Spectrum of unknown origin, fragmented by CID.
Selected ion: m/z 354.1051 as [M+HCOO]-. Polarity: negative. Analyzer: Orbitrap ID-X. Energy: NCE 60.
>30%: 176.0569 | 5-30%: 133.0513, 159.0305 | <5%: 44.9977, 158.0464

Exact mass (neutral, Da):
309.1073
Fragment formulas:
133.0513 C5H9O4-
Neutral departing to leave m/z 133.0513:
C8H7N5O3
Empirical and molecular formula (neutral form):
C12H15N5O5
Determine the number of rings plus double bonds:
8
What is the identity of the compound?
sangivamycin
Can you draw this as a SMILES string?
NC(=O)c1cn(C2OC(CO)C(O)C2O)c2ncnc(N)c12
